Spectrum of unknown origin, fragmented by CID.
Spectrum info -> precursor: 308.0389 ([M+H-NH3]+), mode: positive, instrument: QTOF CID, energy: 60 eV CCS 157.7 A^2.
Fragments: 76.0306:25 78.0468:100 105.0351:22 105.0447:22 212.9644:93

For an [M+H-NH3]+ ion, the uncharged species has mass 308.0389 + 16.0193 = 324.0582 Da.
Allowing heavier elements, C13H17BrN4O fits at -1.2 ppm (RDBE 7).
Fragment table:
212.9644 C7H6BrN2O+, loss of C6H9N
105.0447 C6H5N2+, loss of C7H10BrNO
105.0351 C7H5O+, loss of C6H10BrN3
78.0468 C6H6+, loss of C7H9BrN3O
76.0306 C6H4+, loss of C7H11BrN3O
Parts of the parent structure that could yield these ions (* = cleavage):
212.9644 *C(=O)c1nn2c(c1Br)CCC2
105.0447 *c1nn2c(c1*)CCC2
78.0468 *C1CC2(C1)CC2*
The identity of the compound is NC1CC12CC(NC(=O)c1nn3c(c1Br)CCC3)C2, formula C13H17BrN4O.
Note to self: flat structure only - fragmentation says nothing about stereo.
